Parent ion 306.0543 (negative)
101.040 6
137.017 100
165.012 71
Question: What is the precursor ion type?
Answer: [M-H]-
Question: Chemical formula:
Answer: C15H14ClNO4
Question: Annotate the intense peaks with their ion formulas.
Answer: 165.012 C9H6ClO-; 137.017 C8H6Cl-; 101.040 C8H5-
Question: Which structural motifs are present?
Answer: carboxylic acid; amide; benzene ring; pyrrolidine; furan; aryl chloride
Question: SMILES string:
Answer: Cc1c(C(=O)N2CCC(C(=O)O)C2)oc2c(Cl)cccc12
Question: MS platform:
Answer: Bruker timsTOF Pro 2
Question: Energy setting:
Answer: 40 eV
Question: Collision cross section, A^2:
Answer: 186.3
